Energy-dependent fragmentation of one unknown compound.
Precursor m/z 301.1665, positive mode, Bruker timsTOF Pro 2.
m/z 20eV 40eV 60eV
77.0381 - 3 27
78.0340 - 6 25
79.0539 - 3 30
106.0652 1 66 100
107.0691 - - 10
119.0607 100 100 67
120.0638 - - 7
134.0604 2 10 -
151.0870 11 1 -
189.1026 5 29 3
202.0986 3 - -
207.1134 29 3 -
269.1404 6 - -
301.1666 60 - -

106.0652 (C7H8N+) becomes the base peak at high energy, while 119.0607 (C7H7N2+) holds that role at low energy.
Adduct: [M+H]+
Fragments: 207.1134 C11H15N2O2+; 189.1026 C11H13N2O+; 151.0870 C8H11N2O+; 134.0604 C8H8NO+; 119.0607 C7H7N2+; 106.0652 C7H8N+; 78.0340 C5H4N+; 77.0381 C6H5+
Formula: C16H20N4O2
Name: 4-ethyl-2-[(4R)-2-(1H-imidazol-2-yl)-4-methoxypyrrolidine-1-carbonyl]pyridine
Smiles: CCc1ccnc(C(=O)N2CC(OC)CC2c2ncc[nH]2)c1
